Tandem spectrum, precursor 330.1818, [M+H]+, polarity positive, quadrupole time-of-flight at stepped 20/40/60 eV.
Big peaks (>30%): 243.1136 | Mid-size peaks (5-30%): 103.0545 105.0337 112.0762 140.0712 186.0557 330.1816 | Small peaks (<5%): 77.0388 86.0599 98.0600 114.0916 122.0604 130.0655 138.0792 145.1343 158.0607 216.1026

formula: C18H23N3O3
smiles: CN(CCN1CCOCC1)C(=O)Cc1coc(-c2ccccc2)n1
name: N-methyl-N-[2-(morpholin-4-yl)ethyl]-2-(2-phenyl-1,3-oxazol-4-yl)acetamide
